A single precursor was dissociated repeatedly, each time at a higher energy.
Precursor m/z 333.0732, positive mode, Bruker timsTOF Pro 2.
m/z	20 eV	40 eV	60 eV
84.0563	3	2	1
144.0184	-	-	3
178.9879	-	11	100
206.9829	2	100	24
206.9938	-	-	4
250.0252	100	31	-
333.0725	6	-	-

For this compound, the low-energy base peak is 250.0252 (C10H8ClF3NO+) and the high-energy base peak is 178.9879 (C7H3ClF3+).
1. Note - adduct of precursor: [M+H]+
2. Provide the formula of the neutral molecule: C13H12ClF3N4O
3. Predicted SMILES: Cc1nncn1CCNC(=O)c1cc(Cl)cc(C(F)(F)F)c1
